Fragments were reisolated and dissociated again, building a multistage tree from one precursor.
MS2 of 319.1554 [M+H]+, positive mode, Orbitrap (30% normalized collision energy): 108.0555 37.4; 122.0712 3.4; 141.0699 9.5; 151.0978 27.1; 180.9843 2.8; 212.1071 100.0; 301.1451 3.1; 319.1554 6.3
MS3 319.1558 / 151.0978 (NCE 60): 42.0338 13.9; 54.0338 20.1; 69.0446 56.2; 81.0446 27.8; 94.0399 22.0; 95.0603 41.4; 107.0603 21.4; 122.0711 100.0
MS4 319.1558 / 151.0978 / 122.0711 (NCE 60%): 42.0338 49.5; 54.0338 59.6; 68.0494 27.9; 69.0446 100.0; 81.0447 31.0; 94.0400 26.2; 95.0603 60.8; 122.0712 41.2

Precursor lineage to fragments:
C19H19N4O+, minus C12H8O gives C7H11N4+, minus CH3N gives C6H8N3+
formula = C19H18N4O
smiles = O=C(Cc1cccc2ccccc12)NCCn1ccn2nccc12
